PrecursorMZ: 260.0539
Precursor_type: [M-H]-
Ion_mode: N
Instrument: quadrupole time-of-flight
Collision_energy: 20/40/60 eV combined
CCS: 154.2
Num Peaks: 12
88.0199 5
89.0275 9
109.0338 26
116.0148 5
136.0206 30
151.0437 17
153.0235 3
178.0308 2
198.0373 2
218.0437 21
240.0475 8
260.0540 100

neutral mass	261.0613
precursor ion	C11H9F3NO3-
fragments	218.0437 C9H7F3NO2-, 136.0206 C7H3FNO-, 109.0338 C6H4FN-
neutral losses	C2H2O (ketene) to 218.0437
formula	C11H10F3NO3
rdbe	6
groups	ester; amide; benzene ring; aryl fluoride
smiles	CC(=O)Nc1ccc(F)c(C(=O)OCC(F)F)c1
